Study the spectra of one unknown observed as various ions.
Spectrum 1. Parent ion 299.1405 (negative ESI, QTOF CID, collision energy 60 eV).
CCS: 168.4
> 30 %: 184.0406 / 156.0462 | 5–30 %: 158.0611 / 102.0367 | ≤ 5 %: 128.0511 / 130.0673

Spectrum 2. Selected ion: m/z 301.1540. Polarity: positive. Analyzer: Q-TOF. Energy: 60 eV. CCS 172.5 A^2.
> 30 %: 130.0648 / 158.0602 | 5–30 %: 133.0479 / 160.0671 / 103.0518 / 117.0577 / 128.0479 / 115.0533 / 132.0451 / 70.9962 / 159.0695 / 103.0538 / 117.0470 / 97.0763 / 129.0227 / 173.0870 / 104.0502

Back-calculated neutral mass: 300.1478 from 299.1405 as [M-H]-, 300.1467 from 301.1540 as [M+H]+.
FORMULA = C17H20N2O3
FRAGMENTS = from the [M-H]- precursor, 184.0406 C11H6NO2-, 158.0611 C10H8NO-, 156.0462 C10H6NO-
NAME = N-methyl-2-(2-oxo-1,2-dihydroquinolin-3-yl)-N-{[(1s,3s)-3-hydroxycyclobutyl]methyl}acetamide
SMILES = CN(CC1CC(O)C1)C(=O)Cc1cc2ccccc2[nH]c1=O
